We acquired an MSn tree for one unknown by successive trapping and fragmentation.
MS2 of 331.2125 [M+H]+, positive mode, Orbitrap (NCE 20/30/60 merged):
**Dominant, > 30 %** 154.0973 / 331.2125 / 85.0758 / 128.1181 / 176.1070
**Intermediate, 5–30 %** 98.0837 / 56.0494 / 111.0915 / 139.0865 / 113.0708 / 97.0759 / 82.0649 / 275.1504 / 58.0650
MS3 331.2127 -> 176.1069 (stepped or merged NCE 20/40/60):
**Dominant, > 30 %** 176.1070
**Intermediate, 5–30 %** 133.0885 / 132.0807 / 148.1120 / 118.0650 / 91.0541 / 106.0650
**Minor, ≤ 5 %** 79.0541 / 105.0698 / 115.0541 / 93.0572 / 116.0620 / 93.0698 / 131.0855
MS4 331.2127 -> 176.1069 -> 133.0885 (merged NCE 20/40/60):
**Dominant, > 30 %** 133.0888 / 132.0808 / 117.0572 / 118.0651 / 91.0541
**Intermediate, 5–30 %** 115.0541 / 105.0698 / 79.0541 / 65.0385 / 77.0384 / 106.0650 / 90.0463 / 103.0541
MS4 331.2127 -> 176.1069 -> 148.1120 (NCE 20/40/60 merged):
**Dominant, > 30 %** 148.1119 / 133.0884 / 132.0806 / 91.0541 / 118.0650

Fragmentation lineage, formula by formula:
C18H27N4O2+ -(C7H13N3O)-> C11H14NO+ -(C2H3O)-> C9H11N+
C18H27N4O2+ -(C7H13N3O)-> C11H14NO+ -(CO)-> C10H14N+
formula: C18H26N4O2
smiles: CC(C)(C)c1ccc(NC(=O)N2CC(N3CCNC(=O)C3)C2)cc1
name: N-(4-Tert-butylphenyl)-3-(3-oxopiperazin-1-yl)azetidine-1-carboxamide
